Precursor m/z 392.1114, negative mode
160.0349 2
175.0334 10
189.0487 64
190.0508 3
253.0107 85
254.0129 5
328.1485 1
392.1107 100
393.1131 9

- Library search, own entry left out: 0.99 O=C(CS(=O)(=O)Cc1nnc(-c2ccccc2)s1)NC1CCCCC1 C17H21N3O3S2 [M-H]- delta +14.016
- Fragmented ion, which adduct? [M-H]-
- Suggest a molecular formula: C18H23N3O3S2
- Precursor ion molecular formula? C18H22N3O3S2-
- Fragment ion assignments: 253.0107 C10H9N2O2S2-, 175.0334 C9H7N2S-
- Candidate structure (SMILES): CC1CCC(NC(=O)CS(=O)(=O)Cc2nnc(-c3ccccc3)s2)CC1
- Instrument: Bruker timsTOF Pro 2
- CE: 20 eV
- Collision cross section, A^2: 190.4
